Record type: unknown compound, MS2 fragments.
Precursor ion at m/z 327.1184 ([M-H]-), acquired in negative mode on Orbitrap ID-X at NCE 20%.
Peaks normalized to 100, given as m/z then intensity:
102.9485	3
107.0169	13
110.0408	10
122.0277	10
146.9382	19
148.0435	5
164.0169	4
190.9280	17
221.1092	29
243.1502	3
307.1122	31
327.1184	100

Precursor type [M-H]-; M(neutral) = 327.1184 + 1.0073 = 328.1257 Da.
5 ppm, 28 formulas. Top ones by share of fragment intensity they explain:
C15H21FN2O3S 0.0 ppm, 72%
C16H14F2N6 +2.7 ppm, 67%
C9H22FN6O2PS +3.1 ppm, 72%
Result: C15H21FN2O3S (0.0 ppm, RDBE 6). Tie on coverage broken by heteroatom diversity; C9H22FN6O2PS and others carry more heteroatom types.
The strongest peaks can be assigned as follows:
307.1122 C15H19N2O3S-, loss of hydrogen fluoride (FH)
221.1092 C12H14FN2O-, loss of C3H6O2S
148.0435 C5H10NO2S-, loss of C10H10FNO
122.0277 C3H8NO2S-, loss of C12H12FNO
110.0408 C6H5FN-, loss of C9H15NO3S
107.0169 C3H7O2S-, loss of C12H13FN2O
Cleavage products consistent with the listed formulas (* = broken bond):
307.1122 *c1ccccc1NC(=O)C1CCN(S(=O)(=O)CCC)CC1
221.1092 *N1CCC(C(=O)Nc2ccccc2F)CC1
122.0277 *N(*)S(=O)(=O)CCC
110.0408 *Nc1ccccc1F
Confirmed: CCCS(=O)(=O)N1CCC(C(=O)Nc2ccccc2F)CC1 (C15H21FN2O3S).
